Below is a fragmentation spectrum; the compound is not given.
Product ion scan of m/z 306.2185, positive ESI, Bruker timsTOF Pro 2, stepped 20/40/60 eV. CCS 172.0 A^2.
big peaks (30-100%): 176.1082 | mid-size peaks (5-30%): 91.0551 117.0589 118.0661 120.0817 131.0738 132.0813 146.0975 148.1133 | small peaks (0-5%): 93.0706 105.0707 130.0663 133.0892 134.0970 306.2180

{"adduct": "[M+H]+", "formula": "C17H27N3O2", "smiles": "CN1CCOC(CNCc2ccccc2N2CCOCC2)C1"}
